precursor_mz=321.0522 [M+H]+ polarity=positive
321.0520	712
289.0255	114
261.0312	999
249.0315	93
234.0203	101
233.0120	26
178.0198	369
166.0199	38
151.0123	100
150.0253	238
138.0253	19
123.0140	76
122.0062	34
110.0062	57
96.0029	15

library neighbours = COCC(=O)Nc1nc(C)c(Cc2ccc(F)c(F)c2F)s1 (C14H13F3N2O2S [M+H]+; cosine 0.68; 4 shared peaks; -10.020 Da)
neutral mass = 320.0442
formula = C12H11F3N2O3S
fragments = 289.0255 C11H8F3N2O2S+; 261.0312 C10H8F3N2OS+; 249.0315 C9H8F3N2OS+; 234.0203 C9H7F3NOS+; 178.0198 C8H6N2OS+
smiles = COCC(=O)Nc1nc2ccc(OCC(F)(F)F)cc2s1
name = 2-methoxy-N-[6-(2,2,2-trifluoroethoxy)-1,3-benzothiazol-2-yl]acetamide
instrument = Bruker timsTOF Pro 2
collision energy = 20/40/60 eV combined
ccs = 169.4
